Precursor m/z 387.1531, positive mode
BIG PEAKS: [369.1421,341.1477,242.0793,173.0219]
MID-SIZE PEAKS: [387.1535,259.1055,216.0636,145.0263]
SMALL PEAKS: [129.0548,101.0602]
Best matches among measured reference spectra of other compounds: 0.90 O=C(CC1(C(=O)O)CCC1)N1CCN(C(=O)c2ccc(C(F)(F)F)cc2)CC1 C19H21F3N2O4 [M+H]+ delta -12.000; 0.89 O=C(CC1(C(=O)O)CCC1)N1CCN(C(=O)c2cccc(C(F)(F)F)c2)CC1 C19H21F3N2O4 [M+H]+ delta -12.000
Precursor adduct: [M+H]+
Elemental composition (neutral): C18H21F3N2O4
Loss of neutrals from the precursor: H2O (water) to 369.1421, CH2O2 (formic acid (or H2O + CO)) to 341.1477
Key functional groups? carboxylic acid; amide; benzene ring; piperazine; trifluoromethyl
Propose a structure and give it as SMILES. CC(CC(=O)O)CC(=O)N1CCN(C(=O)c2ccc(C(F)(F)F)cc2)CC1
Instrument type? Bruker timsTOF Pro 2
Energy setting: 20/40/60 eV combined
Collision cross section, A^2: 193.3
